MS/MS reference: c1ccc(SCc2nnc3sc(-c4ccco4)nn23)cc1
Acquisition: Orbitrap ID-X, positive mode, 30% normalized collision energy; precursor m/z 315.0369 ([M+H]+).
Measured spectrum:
-----
> 83.9898 = 838
> 105.0330 = 23
> 110.9896 = 26
> 205.0177 = 1000 = C8H5N4OS+
> 206.0255 = 229 = C8H6N4OS+
> 315.0371 = 80 = C14H11N4OS2+
-----
